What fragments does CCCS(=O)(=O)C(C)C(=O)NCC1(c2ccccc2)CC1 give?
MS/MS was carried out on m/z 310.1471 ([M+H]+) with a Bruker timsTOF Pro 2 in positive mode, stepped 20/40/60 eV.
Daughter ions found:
91.054 86
103.055 6
105.070 2
106.066 3
115.054 10
116.062 16
119.073 3
128.062 4
129.070 15
131.086 100
146.096 2
147.104 3
148.113 39
163.043 14
180.070 57
184.112 3
188.106 2
203.130 6
310.147 11
CCS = 171.1
